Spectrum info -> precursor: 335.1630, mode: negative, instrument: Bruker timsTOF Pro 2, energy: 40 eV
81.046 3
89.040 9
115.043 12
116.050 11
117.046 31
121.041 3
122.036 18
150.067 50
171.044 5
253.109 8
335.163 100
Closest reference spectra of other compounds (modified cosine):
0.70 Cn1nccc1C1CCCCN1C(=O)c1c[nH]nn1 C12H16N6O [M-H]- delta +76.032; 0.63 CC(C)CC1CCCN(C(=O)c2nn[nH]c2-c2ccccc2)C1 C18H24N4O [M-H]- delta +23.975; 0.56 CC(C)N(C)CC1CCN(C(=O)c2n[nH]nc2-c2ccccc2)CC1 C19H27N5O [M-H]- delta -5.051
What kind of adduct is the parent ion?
[M-H]-
Which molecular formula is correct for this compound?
C18H20N6O
Which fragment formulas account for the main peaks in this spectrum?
253.109 C14H13N4O-, 150.067 C7H8N3O-, 122.036 C5H4N3O-, 121.041 C6H5N2O-, 117.046 C7H5N2-, 116.050 C8H6N-, 115.043 C8H5N-
Functional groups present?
amide, benzene ring, piperidine, pyrazole
Proposed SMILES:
Cn1nccc1C1CCCCN1C(=O)c1nn[nH]c1-c1ccccc1
